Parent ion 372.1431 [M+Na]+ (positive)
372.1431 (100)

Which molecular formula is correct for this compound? C19H19N5O2
MS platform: Orbitrap ID-X
Collision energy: NCE 20/45/60 merged
